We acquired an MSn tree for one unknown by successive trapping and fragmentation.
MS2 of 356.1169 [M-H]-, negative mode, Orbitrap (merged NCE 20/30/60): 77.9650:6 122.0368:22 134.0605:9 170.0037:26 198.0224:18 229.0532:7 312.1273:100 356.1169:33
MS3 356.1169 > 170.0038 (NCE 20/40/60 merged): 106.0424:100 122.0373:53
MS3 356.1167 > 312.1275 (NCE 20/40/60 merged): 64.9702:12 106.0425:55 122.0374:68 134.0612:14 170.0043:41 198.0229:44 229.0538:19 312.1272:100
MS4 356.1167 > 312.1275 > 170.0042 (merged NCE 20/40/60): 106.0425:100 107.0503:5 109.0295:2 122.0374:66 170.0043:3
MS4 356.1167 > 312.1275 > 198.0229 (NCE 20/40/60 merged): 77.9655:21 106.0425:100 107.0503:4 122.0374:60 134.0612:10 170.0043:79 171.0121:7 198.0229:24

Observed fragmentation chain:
C16H22NO6S- -(C9H16NO3)-> C7H6O3S-
C16H22NO6S- -(CO2)-> C15H22NO4S- -(C8H16NO)-> C7H6O3S-
C16H22NO6S- -(CO2)-> C15H22NO4S- -(C7H14O)-> C8H8NO3S-
Q: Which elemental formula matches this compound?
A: C16H23NO6S
Q: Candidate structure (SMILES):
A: COCCOc1ccc(S(=O)(=O)N2CCCC(C(=O)O)C2)cc1C
